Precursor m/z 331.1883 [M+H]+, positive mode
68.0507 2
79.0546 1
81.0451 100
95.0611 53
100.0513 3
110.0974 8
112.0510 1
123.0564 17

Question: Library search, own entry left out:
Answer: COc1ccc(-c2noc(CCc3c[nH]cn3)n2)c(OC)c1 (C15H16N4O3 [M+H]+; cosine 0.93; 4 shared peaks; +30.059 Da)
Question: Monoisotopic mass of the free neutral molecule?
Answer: 330.1804
Question: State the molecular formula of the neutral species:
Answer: C16H22N6O2
Question: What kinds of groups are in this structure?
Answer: amide; pyrrolidine; imidazole
Question: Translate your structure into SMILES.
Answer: O=C(CCc1c[nH]cn1)N1CCC(C2CC2)C1c1n[nH]c(=O)n1C
Question: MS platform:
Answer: Bruker timsTOF Pro 2
Question: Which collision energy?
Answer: 60 eV
Question: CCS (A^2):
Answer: 180.8
